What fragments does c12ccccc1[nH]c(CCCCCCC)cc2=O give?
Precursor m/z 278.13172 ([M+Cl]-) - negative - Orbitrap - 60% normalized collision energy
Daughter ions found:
> 30 %: [157.05243 [C10H7NO-] / 242.15382 [C16H20NO-]]
5–30 %: [170.06010 [C11H8NO-]]
